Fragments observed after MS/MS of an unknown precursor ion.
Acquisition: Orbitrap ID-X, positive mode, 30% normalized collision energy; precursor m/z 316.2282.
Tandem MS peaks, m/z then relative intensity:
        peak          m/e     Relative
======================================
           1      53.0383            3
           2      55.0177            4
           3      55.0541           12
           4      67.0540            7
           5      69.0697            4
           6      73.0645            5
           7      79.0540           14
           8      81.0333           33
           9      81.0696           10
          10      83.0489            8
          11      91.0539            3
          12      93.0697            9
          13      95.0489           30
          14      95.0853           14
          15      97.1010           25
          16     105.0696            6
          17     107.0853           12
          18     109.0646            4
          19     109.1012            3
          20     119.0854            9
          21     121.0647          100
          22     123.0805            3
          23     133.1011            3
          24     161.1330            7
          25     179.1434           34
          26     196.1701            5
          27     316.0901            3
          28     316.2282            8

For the [M+H]+ case the neutral comes to 316.2282 - 1.0073 = 315.2209 Da.
Against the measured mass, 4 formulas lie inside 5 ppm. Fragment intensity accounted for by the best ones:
C17H30FNO3 -0.2 ppm, 65%
C13H29N7S +1.3 ppm, 38%
C20H29NO2 +3.5 ppm, 100%
We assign C20H29NO2, which fits the MS/MS peaks best (+3.5 ppm; RDBE = 7).
Can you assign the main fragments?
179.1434 C12H19O+, loss of C8H11NO
121.0647 C8H9O+, loss of C12H21NO
107.0853 C8H11+, loss of C12H19NO2
97.1010 C7H13+, loss of C13H17NO2
95.0853 C7H11+, loss of C13H19NO2
95.0489 C6H7O+, loss of C14H23NO
81.0333 C5H5O+, loss of C15H25NO
79.0540 C6H7+, loss of C14H23NO2
55.0541 C4H7+, loss of C16H23NO2
Suggested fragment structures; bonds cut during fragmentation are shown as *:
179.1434 *C(=O)C=CC=CCCCCCCC
121.0647 *CCc1ccc(O)cc1
107.0853 *C=CC=CCCCC*
97.1010 *CCCCCCC
Output: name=(2E,4E)-N-[2-(4-hydroxyphenyl)ethyl]dodeca-2,4-dienamide; formula=C20H29NO2; smiles=CCCCCCCC=CC=CC(=O)NCCc1ccc(O)cc1
Anyone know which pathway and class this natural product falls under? Alkaloids > Peptide alkaloids > Simple amide alkaloids
